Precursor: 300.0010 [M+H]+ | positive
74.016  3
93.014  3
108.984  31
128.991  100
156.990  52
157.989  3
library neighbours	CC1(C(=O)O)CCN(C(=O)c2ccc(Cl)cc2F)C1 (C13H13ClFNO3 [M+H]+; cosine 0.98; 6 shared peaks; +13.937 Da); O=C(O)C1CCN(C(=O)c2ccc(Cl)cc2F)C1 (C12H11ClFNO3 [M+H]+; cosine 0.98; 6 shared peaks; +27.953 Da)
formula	C11H7ClFN3O2S
fragments	128.991 C6H3ClF+; 108.984 C6H2Cl+; 93.014 C6H2F+
smiles	NC(=O)c1cnc(NC(=O)c2ccc(F)cc2Cl)s1
instrument	Bruker timsTOF Pro 2
collision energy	60 eV
ccs	160.9
